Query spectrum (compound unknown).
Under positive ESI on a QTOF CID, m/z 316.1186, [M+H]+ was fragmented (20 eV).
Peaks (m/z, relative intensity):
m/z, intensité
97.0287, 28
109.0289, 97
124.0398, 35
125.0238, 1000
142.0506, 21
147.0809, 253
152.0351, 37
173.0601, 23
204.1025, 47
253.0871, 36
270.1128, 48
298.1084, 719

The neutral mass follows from [M+H]+ as 316.1186 - 1.0073 = 315.1113 Da.
The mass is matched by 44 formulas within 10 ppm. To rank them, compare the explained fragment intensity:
C10H17N7O3S -0.1 ppm, 100%
C17H17NO5 +2.1 ppm, 100%
C11H18N5O4P +5.3 ppm, 100%
Result: C17H17NO5 (+2.1 ppm, RDBE 10). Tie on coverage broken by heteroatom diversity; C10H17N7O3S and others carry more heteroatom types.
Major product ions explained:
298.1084 C17H16NO4+, loss of water (H2O)
270.1128 C16H16NO3+, loss of formic acid (or H2O + CO) (CH2O2)
147.0809 C10H11O+, loss of C7H7NO4
125.0238 C6H5O3+, loss of C11H13NO2
109.0289 C6H5O2+, loss of C11H13NO3
Assign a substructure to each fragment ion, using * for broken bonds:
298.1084 *C(=O)c1ccc(CNC(=O)C2Cc3cc(C)c(C)cc3O2)o1
270.1128 *c1ccc(CNC(=O)C2Cc3cc(C)c(C)cc3O2)o1
147.0809 *C1Cc2cc(C)c(C)cc2O1
125.0238 *Cc1ccc(C(=O)O)o1
Hence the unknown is Cc1cc2c(cc1C)OC(C(=O)NCc1ccc(C(=O)O)o1)C2, corresponding to C17H17NO5.
